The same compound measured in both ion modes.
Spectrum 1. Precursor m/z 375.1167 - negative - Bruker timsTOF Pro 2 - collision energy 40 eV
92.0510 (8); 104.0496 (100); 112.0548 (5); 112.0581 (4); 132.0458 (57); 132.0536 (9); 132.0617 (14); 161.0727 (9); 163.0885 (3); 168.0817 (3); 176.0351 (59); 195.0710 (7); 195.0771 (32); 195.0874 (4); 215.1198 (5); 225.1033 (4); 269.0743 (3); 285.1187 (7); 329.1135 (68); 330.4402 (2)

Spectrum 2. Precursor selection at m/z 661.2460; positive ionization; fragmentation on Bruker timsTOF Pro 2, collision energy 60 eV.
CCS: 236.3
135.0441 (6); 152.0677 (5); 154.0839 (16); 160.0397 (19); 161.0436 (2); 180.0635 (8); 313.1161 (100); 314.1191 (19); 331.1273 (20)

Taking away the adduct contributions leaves 330.1185 from 375.1167 as [M+HCOO]-, 330.1194 from 661.2460 as [2M+H]+.
FORMULA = C15H17F3N2O3
FRAGMENTS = from the [2M+H]+ precursor, 313.1161 C15H16F3N2O2+; 180.0635 C7H9F3NO+; 160.0397 C9H6NO2+; 154.0839 C6H11F3N+; 135.0441 C8H7O2+
SMILES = CC1(C(F)(F)F)CCN(C(=O)NCc2cccc(C(=O)O)c2)C1
